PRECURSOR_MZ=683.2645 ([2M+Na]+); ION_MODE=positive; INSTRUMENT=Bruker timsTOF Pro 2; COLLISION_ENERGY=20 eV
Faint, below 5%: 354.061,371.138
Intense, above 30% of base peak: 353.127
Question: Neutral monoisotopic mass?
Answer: 330.1380
Question: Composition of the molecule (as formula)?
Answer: C18H19FN2O3
Question: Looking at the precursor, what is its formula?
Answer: C36H38F2N4NaO6+
